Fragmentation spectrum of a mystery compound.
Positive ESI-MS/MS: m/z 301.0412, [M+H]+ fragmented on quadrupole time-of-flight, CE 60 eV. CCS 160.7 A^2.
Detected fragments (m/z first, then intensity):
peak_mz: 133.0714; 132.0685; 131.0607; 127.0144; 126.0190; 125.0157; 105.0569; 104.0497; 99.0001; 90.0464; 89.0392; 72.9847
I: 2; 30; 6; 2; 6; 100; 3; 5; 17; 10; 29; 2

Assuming [M+H]+, what neutral mass results? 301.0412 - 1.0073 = 300.0339 Da.
Of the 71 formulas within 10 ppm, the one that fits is C12H13ClN2O3S (+1.3 ppm, RDBE 7).
My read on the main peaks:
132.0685 C8H8N2+, loss of C4H6ClO3S
131.0607 C8H7N2+, loss of C4H7ClO3S
125.0157 C7H6Cl+, loss of C5H8N2O3S; chlorobenzyl
89.0392 C7H5+, loss of C5H9ClN2O3S
Pretty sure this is CS(=O)(=O)CCc1nc(Cc2ccccc2Cl)no1 - formula checks out as C12H13ClN2O3S.
